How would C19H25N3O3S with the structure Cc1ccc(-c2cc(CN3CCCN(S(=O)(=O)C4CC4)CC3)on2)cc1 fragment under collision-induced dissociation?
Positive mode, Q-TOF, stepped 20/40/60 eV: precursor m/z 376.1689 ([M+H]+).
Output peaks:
major (>30%): 112.1004 217.1012 376.1699
moderate (5-30%): 82.0656 111.0926 172.0766 174.0591 219.0990
minor (<5%): 70.0656 91.0552 97.0768 118.0662 127.0873 144.0817 148.0434 162.0592
CCS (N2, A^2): 194.0
